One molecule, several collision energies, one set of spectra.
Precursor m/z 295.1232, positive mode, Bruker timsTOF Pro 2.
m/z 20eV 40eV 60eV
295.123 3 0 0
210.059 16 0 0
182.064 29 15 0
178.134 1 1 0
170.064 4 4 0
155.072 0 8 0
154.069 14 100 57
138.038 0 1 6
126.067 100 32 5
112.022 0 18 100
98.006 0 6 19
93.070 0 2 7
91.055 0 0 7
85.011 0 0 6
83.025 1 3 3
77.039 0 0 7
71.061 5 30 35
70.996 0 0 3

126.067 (C5H8N3O+) rules the low-energy spectrum, and 112.022 (C5H6NS+) rules the high-energy one.
- How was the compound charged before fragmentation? [M+H]+
- Fragment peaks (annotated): 182.064 C9H12NOS+; 154.069 C8H12NS+; 126.067 C5H8N3O+; 112.022 C5H6NS+; 98.006 C4H4NS+
- Candidate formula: C13H18N4O2S
- Which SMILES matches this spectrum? CC1CCc2c(sc(=O)n2Cc2nc(N(C)C)no2)C1
